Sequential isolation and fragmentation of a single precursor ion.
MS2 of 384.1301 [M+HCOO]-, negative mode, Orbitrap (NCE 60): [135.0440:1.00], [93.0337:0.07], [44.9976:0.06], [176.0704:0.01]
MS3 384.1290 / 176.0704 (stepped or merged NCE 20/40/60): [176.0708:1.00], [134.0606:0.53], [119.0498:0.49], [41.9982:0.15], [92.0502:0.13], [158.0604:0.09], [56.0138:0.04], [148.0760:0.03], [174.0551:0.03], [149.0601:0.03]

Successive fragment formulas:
C17H22NO9-, minus C7H12O7 gives C10H10NO2-
Elemental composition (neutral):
C16H21NO7
Which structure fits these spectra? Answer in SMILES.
CC(=O)NC1C(Oc2ccc(C(C)=O)cc2)OC(CO)C(O)C1O
